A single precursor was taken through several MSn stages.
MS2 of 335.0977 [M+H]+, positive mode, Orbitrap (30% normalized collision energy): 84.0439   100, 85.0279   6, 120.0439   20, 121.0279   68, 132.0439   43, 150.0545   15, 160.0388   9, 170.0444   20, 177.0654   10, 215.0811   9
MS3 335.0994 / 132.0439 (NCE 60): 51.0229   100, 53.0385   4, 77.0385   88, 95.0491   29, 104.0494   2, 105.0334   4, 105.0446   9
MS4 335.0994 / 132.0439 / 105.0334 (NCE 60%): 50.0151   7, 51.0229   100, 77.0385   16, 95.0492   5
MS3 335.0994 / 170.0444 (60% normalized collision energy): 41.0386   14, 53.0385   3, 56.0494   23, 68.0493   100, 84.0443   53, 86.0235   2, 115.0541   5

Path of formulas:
C14H15N4O6+, minus C7H7N3O2 gives C7H8NO4+
Question: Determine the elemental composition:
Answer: C14H14N4O6
Question: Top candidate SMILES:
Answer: O=C(O)CCC(NC(=O)Cn1nnc2ccccc2c1=O)C(=O)O
